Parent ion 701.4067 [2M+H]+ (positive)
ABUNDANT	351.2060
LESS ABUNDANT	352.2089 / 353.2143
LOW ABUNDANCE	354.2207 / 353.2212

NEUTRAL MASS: 350.1994
FORMULA: C22H26N2O2
FRAGMENTS: 351.2060 C22H27N2O2+
INSTRUMENT: Bruker timsTOF Pro 2
COLLISION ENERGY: 20 eV
CCS: 279.1
